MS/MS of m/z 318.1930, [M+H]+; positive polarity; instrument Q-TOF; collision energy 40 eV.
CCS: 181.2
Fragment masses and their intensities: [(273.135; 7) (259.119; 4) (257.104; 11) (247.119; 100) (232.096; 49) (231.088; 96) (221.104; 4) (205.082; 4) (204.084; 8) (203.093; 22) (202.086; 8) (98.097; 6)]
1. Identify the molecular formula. C16H23N5O2
2. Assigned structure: n1c(N2CCN(CC)CC2)nc(N)c2cc(OC)c(OC)cc12
3. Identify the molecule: 2-(4-ethylpiperazin-1-yl)-6,7-dimethoxyquinazolin-4-amine
